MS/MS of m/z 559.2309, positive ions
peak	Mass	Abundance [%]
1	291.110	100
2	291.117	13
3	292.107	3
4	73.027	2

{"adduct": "[2M+Na]+", "formula": "C16H16N2O2", "fragments": "291.110 C16H16N2NaO2+", "smiles": "C=CCN(CC=C)C(=O)c1cc2ccccc2c(=O)[nH]1", "name": "1-oxo-N,N-bis(prop-2-en-1-yl)-1,2-dihydroisoquinoline-3-carboxamide", "instrument": "Bruker timsTOF Pro 2", "collision_energy": "40 eV", "ccs": "241.6"}
